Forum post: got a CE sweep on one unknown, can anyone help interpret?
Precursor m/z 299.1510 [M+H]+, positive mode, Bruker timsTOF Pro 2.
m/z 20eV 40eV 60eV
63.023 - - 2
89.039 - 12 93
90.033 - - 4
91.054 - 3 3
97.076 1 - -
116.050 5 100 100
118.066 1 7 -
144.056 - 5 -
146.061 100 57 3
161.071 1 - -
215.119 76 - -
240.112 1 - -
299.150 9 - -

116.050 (C8H6N+) becomes the base peak at high energy, while 146.061 (C9H8NO+) holds that role at low energy.
Question: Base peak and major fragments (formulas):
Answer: 215.119 C13H15N2O+; 146.061 C9H8NO+; 116.050 C8H6N+; 89.039 C7H5+
Question: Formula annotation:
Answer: C16H18N4O2
Question: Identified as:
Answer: 3-methoxy-4-({[1-(5-methyl-1,2,4-oxadiazol-3-yl)cyclobutyl]amino}methyl)benzonitrile
Question: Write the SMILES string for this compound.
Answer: C1(NCc2ccc(C#N)cc2OC)(c2noc(C)n2)CCC1
